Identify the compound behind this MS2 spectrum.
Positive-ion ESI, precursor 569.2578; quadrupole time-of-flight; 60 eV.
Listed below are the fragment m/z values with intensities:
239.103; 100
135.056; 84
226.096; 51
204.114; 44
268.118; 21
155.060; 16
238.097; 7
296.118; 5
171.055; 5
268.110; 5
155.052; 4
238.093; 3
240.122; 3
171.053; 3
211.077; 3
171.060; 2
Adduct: [2M+Na]+
Formula: C12H15N7O
Smiles: O=C(c1cc2n(n1)CCC2)N1CCCC1c1nnn[nH]1
